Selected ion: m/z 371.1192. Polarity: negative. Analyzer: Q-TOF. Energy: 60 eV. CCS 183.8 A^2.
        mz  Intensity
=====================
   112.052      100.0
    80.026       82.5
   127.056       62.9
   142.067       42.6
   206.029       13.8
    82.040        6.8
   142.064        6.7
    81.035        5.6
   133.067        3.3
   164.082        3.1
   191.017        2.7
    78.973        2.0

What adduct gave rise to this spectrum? [M-H]-. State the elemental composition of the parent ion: C18H19N4O3S-. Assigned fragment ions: 206.029 C10H8NO2S-, 127.056 C10H7-, 112.052 C4H6N3O-, 82.040 C3H4N3-, 80.026 C3H2N3-. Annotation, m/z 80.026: C3H2N3-. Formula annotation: C18H20N4O3S. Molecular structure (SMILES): COCc1nc2n(n1)CCCC2NS(=O)(=O)c1cccc2ccccc12. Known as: N-[2-(methoxymethyl)-5H,6H,7H,8H-[1,2,4]triazolo[1,5-a]pyridin-8-yl]naphthalene-1-sulfonamide.
